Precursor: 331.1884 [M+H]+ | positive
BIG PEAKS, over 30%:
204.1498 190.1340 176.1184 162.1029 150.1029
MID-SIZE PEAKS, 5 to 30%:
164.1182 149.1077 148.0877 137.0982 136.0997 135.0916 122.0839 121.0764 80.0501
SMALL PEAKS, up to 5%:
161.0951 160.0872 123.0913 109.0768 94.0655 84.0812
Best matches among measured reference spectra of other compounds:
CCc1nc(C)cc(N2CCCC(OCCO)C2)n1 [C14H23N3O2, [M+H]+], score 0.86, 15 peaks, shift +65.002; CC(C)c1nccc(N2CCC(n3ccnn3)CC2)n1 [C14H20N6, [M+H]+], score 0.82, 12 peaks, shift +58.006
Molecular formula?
C16H22N6O2
Compound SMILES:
COC(=O)c1cn(C2CCCN(c3nc(C)nc(C)c3C)C2)nn1
Which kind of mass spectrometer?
Bruker timsTOF Pro 2
Collision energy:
40 eV
CCS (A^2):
172.2
